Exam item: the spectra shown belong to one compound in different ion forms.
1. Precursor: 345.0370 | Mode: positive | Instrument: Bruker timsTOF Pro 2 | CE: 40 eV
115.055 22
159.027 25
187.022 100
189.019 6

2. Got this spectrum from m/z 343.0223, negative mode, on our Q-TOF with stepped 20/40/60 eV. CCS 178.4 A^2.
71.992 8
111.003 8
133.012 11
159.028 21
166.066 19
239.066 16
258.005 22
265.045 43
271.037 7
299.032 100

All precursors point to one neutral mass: 344.0297 from 345.0370 as [M+H]+; 344.0296 from 343.0223 as [M-H]-.
FORMULA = C16H12N2O3S2
FRAGMENTS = from the [M+H]+ precursor, 187.022 C11H7OS+, 159.027 C10H7S+
SMILES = c1csc(C(=O)NCc2nc(C(=O)O)cs2)c1-c1ccccc1
